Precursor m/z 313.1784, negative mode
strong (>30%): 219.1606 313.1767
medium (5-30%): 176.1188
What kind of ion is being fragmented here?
[M-H]-
Which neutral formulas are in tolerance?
C16H22N6O (+0.5 ppm), C12H27FN2O6 (+1.2 ppm), C13H28F2N2O2S (+5.5 ppm), C18H28F2S (-7.3 ppm); 22 CHNOPSFCl formulas within 10 ppm
Empirical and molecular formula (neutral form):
C16H22N6O
Which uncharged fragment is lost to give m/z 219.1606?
C4H2N2O
Which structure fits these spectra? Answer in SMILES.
CC(C)c1n[nH]c(C2CN(C(=O)c3cnc[nH]3)CC2C2CC2)n1
Identified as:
5-[(3R,4R)-4-cyclopropyl-1-(1H-imidazole-5-carbonyl)pyrrolidin-3-yl]-3-(propan-2-yl)-1H-1,2,4-triazole
Instrument:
Bruker timsTOF Pro 2
CE:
20/40/60 eV combined
CCS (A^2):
188.9
